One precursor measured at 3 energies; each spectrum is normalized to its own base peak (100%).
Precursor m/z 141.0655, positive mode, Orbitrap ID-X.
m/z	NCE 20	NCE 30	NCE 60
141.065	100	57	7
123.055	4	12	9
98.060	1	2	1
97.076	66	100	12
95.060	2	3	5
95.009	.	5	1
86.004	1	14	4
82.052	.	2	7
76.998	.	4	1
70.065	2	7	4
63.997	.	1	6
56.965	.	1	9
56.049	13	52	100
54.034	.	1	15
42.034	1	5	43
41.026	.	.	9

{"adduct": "[M+H]+", "fragments": "123.055 C6H7N2O+; 97.076 C5H9N2+", "formula": "C6H8N2O2", "smiles": "Cc1c(C(=O)O)cnn1C"}
